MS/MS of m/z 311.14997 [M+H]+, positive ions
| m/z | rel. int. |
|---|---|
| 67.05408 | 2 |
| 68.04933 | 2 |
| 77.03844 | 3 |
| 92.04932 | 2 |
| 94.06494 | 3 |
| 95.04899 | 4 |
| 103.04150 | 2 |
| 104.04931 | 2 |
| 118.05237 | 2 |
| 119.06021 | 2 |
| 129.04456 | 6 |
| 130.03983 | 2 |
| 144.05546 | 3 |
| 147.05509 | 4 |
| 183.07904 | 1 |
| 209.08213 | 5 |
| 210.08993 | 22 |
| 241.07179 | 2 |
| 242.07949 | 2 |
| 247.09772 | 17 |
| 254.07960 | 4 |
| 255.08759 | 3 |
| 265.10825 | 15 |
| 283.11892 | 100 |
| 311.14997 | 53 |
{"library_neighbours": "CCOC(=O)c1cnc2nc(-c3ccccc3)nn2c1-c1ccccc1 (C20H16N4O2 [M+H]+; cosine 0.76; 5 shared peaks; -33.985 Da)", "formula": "C17H18N4O2", "fragments": "283.11892 C15H15N4O2+, 265.10825 C15H13N4O+, 247.09772 C15H11N4+, 210.08993 C12H10N4+, 209.08213 C12H9N4+", "groups": "ester; benzene ring; pyrimidine", "smiles": "O=C(OCC)c1cnc2nc(-c3ccccc3)nn2c1CCC", "name": "ethyl 2-phenyl-7-propyl[1,2,4]triazolo[1,5-a]pyrimidine-6-carboxylate", "instrument": "Orbitrap ID-X, MSn scans merged into one pseudo-MS2", "collision_energy": "NCE 20/40/45/60 merged"}
